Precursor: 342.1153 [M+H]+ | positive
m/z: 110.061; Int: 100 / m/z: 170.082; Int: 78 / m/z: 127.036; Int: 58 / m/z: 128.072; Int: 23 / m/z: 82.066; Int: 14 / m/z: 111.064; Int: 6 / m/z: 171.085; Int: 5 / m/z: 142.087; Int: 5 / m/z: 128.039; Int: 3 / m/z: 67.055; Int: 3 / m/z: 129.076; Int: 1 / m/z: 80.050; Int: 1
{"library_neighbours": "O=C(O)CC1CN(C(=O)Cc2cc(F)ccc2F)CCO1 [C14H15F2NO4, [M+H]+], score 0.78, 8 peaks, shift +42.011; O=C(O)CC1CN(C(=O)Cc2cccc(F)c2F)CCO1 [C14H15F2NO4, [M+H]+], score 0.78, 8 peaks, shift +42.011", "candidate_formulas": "C11H15N7O6 (-1.0 ppm), C16H17F2NO5 (+1.6 ppm), C12H24NO6PS (+5.4 ppm); 71 CHNOPSFCl formulas within 10 ppm", "formula": "C16H17F2NO5", "smiles": "N(C(=O)Cc1cccc(F)c1F)C(C(=O)OC)C1CC(C(=O)O)C1", "name": "3-{1-[2-(2,3-difluorophenyl)acetamido]-2-methoxy-2-oxoethyl}cyclobutane-1-carboxylic acid", "instrument": "Bruker timsTOF Pro 2", "collision_energy": "40 eV", "ccs": "171.8"}
